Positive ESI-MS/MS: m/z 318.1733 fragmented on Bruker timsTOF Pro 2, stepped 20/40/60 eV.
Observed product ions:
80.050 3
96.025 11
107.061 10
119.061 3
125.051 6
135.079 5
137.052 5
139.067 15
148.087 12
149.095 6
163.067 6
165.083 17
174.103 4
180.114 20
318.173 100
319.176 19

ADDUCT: [M+H]+
FORMULA: C16H20FN5O
SMILES: n1cccc(F)c1N1CCN(c2cc(C)nc(COC)n2)CC1
NAME: 4-[4-(3-fluoropyridin-2-yl)piperazin-1-yl]-2-(methoxymethyl)-6-methylpyrimidine
